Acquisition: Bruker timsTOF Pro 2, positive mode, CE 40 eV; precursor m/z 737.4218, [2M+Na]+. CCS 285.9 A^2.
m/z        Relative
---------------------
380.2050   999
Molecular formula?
C19H27N5O2
Which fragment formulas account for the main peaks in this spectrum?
380.2050 C19H27N5NaO2+
